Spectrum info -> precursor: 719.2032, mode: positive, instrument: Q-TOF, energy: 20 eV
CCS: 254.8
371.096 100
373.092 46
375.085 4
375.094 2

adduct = [2M+Na]+
formula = C18H21ClN2OS
